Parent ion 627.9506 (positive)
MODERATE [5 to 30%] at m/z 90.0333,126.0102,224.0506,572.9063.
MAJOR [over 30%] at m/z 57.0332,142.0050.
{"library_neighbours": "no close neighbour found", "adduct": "[M+H]+", "neutral_mass": "626.9433", "formula": "C24H17BrCl2FN3O5S", "fragments": "224.0506 C14H7FNO+; 126.0102 C6H5ClN+; 90.0333 C6H4N+; 57.0332 C3H5O+", "smiles": "CCC(=O)NS(=O)(=O)c1ccc(NC(=O)Cc2ccc(Br)c(Oc3cc(Cl)cc(C#N)c3)c2F)c(Cl)c1", "name": "Elsulfavirine", "instrument": "Orbitrap ID-X", "collision_energy": "NCE 15/20/60 merged"}
